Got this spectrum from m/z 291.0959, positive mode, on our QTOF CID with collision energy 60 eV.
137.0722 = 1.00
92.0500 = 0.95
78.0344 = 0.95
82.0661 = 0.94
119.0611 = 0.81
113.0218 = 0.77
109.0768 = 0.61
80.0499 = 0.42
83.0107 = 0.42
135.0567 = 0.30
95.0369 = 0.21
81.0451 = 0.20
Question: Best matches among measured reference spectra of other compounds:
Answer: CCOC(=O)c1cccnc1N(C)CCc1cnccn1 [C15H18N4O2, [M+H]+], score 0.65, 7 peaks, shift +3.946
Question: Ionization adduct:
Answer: [M+H]+
Question: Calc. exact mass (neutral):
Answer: 290.0878
Question: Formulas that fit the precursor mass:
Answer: C12H13F3N2O3 (+2.7 ppm), C16H16FO2P (+4.9 ppm), C7H20ClN4O4P (-8.4 ppm), C7H11F5N6O (-9.7 ppm); 43 CHNOPSFCl formulas within 10 ppm
Question: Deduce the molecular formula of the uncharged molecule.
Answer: C12H13F3N2O3
Question: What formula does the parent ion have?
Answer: C12H14F3N2O3+
Question: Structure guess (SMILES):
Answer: O=C(CCOCC(F)(F)F)N1CCOc2ncccc21
